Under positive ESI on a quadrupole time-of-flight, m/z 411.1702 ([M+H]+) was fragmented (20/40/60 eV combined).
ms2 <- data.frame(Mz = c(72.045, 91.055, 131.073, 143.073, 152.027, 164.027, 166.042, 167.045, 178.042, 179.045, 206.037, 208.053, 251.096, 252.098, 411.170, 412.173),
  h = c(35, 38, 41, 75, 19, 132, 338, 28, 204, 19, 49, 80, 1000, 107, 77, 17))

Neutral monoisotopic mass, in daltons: 410.1622. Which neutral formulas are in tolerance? C17H32FN2O2PS2 (+0.6 ppm), C21H23ClN6O (+1.8 ppm), C25H27ClO3 (-4.8 ppm); 149 CHNOPSFCl formulas within 10 ppm. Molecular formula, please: C21H23ClN6O. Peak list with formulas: 251.096 C13H16ClN2O+, 208.053 C11H11ClNO+, 178.042 C10H9ClN+, 166.042 C9H9ClN+, 164.027 C9H7ClN+. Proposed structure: CN(C)C(=O)CC1CN(Cc2nnnn2Cc2ccccc2)c2ccc(Cl)cc21.
